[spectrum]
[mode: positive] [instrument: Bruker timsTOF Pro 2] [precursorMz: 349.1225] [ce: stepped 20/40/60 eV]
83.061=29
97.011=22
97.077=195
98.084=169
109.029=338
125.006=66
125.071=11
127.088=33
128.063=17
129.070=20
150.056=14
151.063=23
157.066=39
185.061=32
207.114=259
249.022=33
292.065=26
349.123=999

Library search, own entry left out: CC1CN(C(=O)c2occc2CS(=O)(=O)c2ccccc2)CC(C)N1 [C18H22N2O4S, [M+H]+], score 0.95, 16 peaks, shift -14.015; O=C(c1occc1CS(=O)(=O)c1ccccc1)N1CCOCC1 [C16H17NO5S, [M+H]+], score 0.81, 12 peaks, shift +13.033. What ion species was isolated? [M+H]+. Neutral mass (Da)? 348.1144. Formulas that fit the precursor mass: C13H23ClF2O6 (+0.3 ppm), C17H20N2O4S (+2.4 ppm), C20H16F4O (+4.3 ppm), C18H21FN2S2 (+6.3 ppm), C11H20ClF3N4O3 (-6.8 ppm); 94 CHNOPSFCl formulas within 10 ppm. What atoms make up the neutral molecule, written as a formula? C17H20N2O4S. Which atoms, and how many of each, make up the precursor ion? C17H21N2O4S+. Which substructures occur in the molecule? amide; sulfone; secondary amine; benzene ring; piperazine; furan. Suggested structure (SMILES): c1ccccc1S(=O)(=O)Cc1ccoc1C(=O)N1CCNC(C)C1.
